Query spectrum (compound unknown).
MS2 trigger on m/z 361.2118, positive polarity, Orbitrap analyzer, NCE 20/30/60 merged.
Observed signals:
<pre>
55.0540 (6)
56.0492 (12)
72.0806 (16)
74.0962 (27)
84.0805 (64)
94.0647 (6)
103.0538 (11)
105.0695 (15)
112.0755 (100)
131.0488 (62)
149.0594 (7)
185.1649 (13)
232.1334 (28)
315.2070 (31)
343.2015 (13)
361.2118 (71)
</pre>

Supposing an [M+H]+ ion, M works out to 361.2118 - 1.0073 = 360.2045 Da.
Candidate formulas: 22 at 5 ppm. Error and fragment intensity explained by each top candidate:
C20H28N2O4 -1.1 ppm, 100%
C14H29N6O3P +1.8 ppm, 70%
C13H28N8O2S -3.0 ppm, 85%
C13H25FN8O3 +3.2 ppm, 74%
C17H29FN2O5 -4.2 ppm, 80%
C20H28N2O4 accounts for the largest share of fragment intensity and is selected (-1.1 ppm, RDBE 8).
Peak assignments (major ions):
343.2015 C20H27N2O3+, loss of water (H2O)
315.2070 C19H27N2O2+, loss of formic acid (or H2O + CO) (CH2O2)
232.1334 C14H18NO2+, loss of C6H11NO2
131.0488 C9H7O+, loss of C11H22N2O3
112.0755 C6H10NO+, loss of C14H19NO3
105.0695 C8H9+, loss of C12H20N2O4
84.0805 C5H10N+, loss of C15H19NO4; tetrahydropyridinium (piperidine type)
74.0962 C4H12N+, loss of C16H17NO4
72.0806 C4H10N+, loss of C16H19NO4
Taken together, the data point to CC(C)N(C)C(=O)C1CCN(C(=O)CCc2ccc(C(=O)O)cc2)CC1 (C20H28N2O4).
